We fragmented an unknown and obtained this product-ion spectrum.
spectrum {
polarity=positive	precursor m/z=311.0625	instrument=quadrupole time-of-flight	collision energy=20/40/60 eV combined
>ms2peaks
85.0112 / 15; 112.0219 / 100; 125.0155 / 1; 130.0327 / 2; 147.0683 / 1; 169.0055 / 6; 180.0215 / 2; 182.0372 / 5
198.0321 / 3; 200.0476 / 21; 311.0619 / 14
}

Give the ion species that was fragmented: [M+H]+
Anyone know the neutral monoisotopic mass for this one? 310.0543
Precursor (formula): C14H16ClN2O2S+
Dominant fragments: 200.0476 C9H11ClNO2+; 182.0372 C9H9ClNO+; 169.0055 C8H6ClO2+; 112.0219 C5H6NS+
Interpret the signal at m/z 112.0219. C5H6NS+
m/z 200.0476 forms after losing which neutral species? C5H5NS
What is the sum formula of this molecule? C14H15ClN2O2S
IHD? 8
Does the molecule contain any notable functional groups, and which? carboxylic acid; tertiary amine; benzene ring; thiazole; aryl chloride
Canonical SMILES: Cc1ncsc1CN(C)Cc1c(Cl)cccc1C(=O)O
